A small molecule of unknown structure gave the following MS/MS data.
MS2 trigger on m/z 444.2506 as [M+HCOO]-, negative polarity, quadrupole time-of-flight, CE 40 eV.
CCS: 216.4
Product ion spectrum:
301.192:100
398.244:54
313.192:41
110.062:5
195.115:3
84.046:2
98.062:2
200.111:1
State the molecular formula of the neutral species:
C23H33N3O3
Give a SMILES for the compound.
O=C(C1CC1)N1CCCC(C(=O)NC2CN(Cc3ccccc3)CCC2CO)C1
